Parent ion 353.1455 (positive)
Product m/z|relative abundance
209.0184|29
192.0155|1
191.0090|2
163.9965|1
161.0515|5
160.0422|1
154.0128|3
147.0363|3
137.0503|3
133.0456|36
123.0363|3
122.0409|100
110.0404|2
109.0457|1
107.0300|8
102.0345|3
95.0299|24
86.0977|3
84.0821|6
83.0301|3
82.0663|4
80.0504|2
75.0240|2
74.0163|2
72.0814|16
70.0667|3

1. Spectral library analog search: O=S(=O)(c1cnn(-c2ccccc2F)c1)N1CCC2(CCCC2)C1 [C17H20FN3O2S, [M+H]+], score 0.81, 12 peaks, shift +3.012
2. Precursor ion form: [M+H]+
3. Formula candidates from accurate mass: C23H22ClF (-3.4 ppm), C16H21FN4O2S (+3.7 ppm), C17H22FN2O3P (+8.6 ppm); 76 CHNOPSFCl formulas within 10 ppm
4. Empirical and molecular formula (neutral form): C16H21FN4O2S
5. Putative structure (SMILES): CN(C)CCN(C1CC1)S(=O)(=O)c1cnn(-c2ccccc2F)c1
6. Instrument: Bruker timsTOF Pro 2
7. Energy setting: 60 eV
